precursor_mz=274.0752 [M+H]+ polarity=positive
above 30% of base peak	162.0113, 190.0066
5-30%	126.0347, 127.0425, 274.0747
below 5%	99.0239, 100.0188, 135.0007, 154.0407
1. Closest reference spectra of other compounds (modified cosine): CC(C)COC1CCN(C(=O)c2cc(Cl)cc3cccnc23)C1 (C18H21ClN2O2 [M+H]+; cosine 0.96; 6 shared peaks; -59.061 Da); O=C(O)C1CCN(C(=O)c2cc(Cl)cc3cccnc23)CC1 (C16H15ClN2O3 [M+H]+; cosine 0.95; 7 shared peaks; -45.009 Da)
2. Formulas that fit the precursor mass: C14H12ClN3O (+3.8 ppm), C12H8FN5O2 (+6.3 ppm), C8H13F2NO7 (+7.0 ppm); 31 CHNOPSFCl formulas within 10 ppm
3. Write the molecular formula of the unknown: C14H12ClN3O
4. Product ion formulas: 190.0066 C10H5ClNO+, 162.0113 C9H5ClN+, 127.0425 C9H5N+
5. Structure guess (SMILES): CN(CCC#N)C(=O)c1cc(Cl)cc2cccnc12
6. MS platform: Bruker timsTOF Pro 2
7. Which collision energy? stepped 20/40/60 eV
